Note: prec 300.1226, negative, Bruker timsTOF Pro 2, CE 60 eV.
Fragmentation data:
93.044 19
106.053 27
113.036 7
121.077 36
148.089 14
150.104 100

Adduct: [M+Cl]-
Neutral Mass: 265.1539
Candidate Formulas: C11H23NO6 (+2.5 ppm), C12H19N5O2 (-2.5 ppm), C10H18F3N5 (+6.7 ppm), C12H24FNO2S (+7.6 ppm), C10H24N3O3P (-8.8 ppm); 9 CHNOPSFCl formulas within 10 ppm
Formula: C12H19N5O2
Precursor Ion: C12H19ClN5O2-
Fragments: 150.104 C8H12N3-, 121.077 C7H9N2-, 106.053 C6H6N2-
Smiles: CNC(=O)NCC(=O)N1CCC(c2cnc[nH]2)CC1
